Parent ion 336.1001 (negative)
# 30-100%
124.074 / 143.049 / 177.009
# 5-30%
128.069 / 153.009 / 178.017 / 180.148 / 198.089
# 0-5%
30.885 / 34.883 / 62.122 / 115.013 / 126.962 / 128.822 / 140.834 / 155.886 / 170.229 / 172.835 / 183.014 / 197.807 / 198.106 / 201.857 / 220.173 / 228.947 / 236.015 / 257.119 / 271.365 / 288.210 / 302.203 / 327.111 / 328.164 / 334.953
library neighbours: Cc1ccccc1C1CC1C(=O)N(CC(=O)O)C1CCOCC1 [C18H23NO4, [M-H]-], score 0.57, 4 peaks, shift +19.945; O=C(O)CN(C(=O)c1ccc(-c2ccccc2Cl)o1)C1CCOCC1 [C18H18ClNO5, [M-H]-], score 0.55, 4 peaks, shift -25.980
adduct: [M-H]-
neutral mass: 337.1081
candidate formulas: C17H20ClNO4 (-2.1 ppm), C16H20FN3S2 (-2.6 ppm), C9H22Cl2FN5O3 (-3.0 ppm), C14H21ClFNO5 (-5.5 ppm), C10H22F3N3O2S2 (-9.4 ppm); 68 CHNOPSFCl formulas within 10 ppm
formula: C17H20ClNO4
smiles: O=C(O)CN(C(=O)C1CC1c1cccc(Cl)c1)C1CCOCC1
name: 2-{1-[2-(3-chlorophenyl)cyclopropyl]-N-(oxan-4-yl)formamido}acetic acid
instrument: Bruker timsTOF Pro 2
collision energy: 60 eV
ccs: 193.8
